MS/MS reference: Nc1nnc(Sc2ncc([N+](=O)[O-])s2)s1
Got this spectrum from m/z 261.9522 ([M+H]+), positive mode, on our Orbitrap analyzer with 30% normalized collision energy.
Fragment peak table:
STRONG: 43.029,132.976 [C2H3N3S2+],171.987,186.008,261.952 [C5H4N5O2S3+] | MEDIUM: 59.990,97.993 [C3H2N2S+],129.965 [C3H2N2S2+]
